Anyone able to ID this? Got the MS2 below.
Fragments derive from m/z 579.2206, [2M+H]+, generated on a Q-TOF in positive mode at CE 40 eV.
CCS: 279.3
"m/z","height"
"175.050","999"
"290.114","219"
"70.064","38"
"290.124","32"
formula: C14H15N3O4
smiles: Cn1c(=O)[nH]c2ccc(C(=O)N3CCCC3C(=O)O)cc21
